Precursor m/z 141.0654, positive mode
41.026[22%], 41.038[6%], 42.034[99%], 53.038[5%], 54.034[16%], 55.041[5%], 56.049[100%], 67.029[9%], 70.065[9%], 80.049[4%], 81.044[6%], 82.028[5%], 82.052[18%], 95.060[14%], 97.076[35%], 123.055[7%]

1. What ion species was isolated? [M+H]+
2. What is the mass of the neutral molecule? 140.0586
3. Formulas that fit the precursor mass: C6H8N2O2 (-3.2 ppm)
4. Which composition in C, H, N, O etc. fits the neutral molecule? C6H8N2O2
5. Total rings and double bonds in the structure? 4
6. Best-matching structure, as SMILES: Cc1n[nH]c(C)c1C(=O)O
7. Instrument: Orbitrap ID-X
8. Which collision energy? 60% (normalized)
